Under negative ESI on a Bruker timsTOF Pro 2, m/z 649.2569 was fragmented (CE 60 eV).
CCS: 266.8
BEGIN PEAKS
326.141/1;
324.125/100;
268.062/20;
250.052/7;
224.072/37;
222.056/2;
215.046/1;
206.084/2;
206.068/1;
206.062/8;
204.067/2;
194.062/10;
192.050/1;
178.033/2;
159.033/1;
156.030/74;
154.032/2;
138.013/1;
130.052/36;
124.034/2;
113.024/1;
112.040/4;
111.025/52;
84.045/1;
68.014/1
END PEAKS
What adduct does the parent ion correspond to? [2M-H]-. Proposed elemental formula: C16H20FNO5. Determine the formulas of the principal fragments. 324.125 C16H19FNO5-, 268.062 C12H11FNO5-, 224.072 C11H11FNO3-, 206.062 C11H9FNO2-, 194.062 C10H9FNO2-, 156.030 C6H6NO4-, 130.052 C5H8NO3-, 111.025 C6H4FO-. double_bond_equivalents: 7. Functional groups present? ester, amide, phenol, benzene ring, aryl fluoride. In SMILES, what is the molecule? c1(O)ccc(C(=O)NC2(C(=O)OC(C)(C)C)CCOC2)cc1F. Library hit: tert-butyl 3-(3-fluoro-4-hydroxybenzamido)oxolane-3-carboxylate.
